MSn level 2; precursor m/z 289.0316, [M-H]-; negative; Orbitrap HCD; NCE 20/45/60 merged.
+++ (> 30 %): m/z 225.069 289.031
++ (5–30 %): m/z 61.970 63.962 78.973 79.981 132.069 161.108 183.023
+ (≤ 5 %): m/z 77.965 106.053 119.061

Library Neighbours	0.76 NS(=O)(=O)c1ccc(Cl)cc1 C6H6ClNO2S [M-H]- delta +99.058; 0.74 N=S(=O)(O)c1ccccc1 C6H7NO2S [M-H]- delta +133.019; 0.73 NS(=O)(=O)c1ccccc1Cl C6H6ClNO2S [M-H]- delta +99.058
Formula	C10H14N2O4S2
Neutral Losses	O2S (sulfur dioxide) to 225.069
Rdbe	5
Smiles	C1CCS(=O)(=O)N(c2ccc(S(N)(=O)=O)cc2)C1
Name	sultiame
